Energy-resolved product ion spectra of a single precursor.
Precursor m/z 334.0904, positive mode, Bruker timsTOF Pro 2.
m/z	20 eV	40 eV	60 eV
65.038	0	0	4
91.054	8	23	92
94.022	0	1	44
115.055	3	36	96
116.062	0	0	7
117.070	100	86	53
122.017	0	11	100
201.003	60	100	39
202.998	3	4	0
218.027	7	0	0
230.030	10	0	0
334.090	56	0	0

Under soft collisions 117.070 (C9H9+) leads; under hard collisions 122.017 (C7H3FO+) leads.
1. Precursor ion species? [M+H]+
2. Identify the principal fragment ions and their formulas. 201.003 C8H6FO3S+, 122.017 C7H3FO+, 117.070 C9H9+, 94.022 C6H3F+, 91.054 C7H7+
3. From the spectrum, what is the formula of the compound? C17H16FNO3S
4. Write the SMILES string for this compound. CS(=O)(=O)c1ccc(F)c(C(=O)NCC2Cc3ccccc32)c1
5. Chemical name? N-({bicyclo[4.2.0]octa-1,3,5-trien-7-yl}methyl)-2-fluoro-5-methanesulfonylbenzamide
